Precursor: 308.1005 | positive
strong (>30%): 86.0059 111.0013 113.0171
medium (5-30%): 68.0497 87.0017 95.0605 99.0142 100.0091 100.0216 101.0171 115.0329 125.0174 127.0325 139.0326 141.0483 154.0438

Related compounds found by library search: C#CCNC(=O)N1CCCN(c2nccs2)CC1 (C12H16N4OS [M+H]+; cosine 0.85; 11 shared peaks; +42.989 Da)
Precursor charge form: [M+H]+
Formulas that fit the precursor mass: C7H14ClF4N7 (-1.0 ppm), C13H17N5S2 (+2.2 ppm), C8H17F3N3O4P (+7.6 ppm), C11H17NO9 (+9.4 ppm); 48 CHNOPSFCl formulas within 10 ppm
Which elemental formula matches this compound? C13H17N5S2
Can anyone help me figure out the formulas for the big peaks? 139.0326 C6H7N2S+, 127.0325 C5H7N2S+, 113.0171 C4H5N2S+, 111.0013 C4H3N2S+, 86.0059 C3H4NS+
Annotation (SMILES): c1csc(N2CCCN(c3nc(C4CC4)ns3)CC2)n1
Identified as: 1-(3-cyclopropyl-1,2,4-thiadiazol-5-yl)-4-(1,3-thiazol-2-yl)-1,4-diazepane
Instrument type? Bruker timsTOF Pro 2
Energy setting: 60 eV
CCS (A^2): 160.6
